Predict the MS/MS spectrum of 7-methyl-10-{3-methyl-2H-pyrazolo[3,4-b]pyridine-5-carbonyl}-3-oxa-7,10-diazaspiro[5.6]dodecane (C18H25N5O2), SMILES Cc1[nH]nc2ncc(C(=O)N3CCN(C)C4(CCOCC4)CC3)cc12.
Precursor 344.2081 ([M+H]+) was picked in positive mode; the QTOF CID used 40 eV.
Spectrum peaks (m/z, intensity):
79.055, 3 = C6H7+ | 81.071, 9 = C6H9+ | 132.056, 4 = C7H6N3+ | 160.051, 62 = C8H6N3O+ | 203.093, 39 = C10H11N4O+ | 217.109, 100 = C11H13N4O+ | 313.167, 3 = C17H21N4O2+
